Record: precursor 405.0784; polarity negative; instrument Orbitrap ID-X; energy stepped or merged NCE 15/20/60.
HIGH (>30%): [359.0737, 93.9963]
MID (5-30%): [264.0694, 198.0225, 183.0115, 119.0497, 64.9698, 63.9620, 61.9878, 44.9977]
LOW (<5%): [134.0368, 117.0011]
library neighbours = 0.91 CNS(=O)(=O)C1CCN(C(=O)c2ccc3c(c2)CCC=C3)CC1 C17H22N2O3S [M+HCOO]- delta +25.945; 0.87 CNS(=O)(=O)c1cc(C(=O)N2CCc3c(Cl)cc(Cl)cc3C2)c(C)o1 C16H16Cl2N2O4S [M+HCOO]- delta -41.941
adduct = [M+HCOO]-
candidate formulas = C17H16F4O2S (-1.4 ppm), C14H20N2O5S2 (-3.2 ppm), C17H14ClFN4O2 (+3.5 ppm), C25H12O3 (+4.3 ppm); 66 CHNOPSFCl formulas within 5 ppm
formula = C14H20N2O5S2
neutral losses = CH2O2 (formic acid from the adduct) to 359.0737
smiles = O=S(=O)(NC)C1CCN(S(=O)(=O)c2cccc3c2OCC3)CC1
